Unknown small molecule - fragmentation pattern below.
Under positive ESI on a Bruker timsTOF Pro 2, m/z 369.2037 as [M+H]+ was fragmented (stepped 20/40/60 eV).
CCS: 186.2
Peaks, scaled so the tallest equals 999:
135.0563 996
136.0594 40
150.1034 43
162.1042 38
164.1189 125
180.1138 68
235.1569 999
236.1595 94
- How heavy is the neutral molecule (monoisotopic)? 368.1961
- State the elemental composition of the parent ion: C19H25N6O2+
- Main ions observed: 235.1569 C12H19N4O+; 180.1138 C9H14N3O+; 164.1189 C9H14N3+; 162.1042 C9H12N3+; 150.1034 C8H12N3+; 135.0563 C7H7N2O+
- Annotation, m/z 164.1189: C9H14N3+
- Interpret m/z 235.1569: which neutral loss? C7H6N2O
- Elemental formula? C19H24N6O2
- What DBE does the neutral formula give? 11
- Substructures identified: aniline nitrogen, urea, pyridine, morpholine, pyrrolidine, pyrimidine
- Suggested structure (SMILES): Cc1cc(NC(=O)N2CCOC(c3ccnc(N4CCCC4)n3)C2)ccn1
